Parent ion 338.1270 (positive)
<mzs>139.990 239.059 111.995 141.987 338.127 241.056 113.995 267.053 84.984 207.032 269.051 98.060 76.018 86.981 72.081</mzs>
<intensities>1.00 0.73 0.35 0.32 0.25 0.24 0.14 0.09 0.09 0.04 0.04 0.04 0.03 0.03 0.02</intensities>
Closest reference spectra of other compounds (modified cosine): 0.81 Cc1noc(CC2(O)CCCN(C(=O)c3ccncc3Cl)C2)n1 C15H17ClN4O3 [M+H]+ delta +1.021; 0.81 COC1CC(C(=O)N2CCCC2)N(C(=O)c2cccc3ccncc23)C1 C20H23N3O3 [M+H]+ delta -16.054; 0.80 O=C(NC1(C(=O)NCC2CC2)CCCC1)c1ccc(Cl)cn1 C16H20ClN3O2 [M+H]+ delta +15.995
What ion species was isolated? [M+H]+
Which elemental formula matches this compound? C16H20ClN3O3
What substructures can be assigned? amide; methoxy; pyridine; pyrrolidine; aryl chloride
Record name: 3-chloro-4-[(2S,4S)-4-methoxy-2-(pyrrolidine-1-carbonyl)pyrrolidine-1-carbonyl]pyridine
Propose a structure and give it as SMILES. COC1CC(C(=O)N2CCCC2)N(C(=O)c2ccncc2Cl)C1
Instrument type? Bruker timsTOF Pro 2
Collision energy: 20/40/60 eV combined
Collision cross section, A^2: 173.5
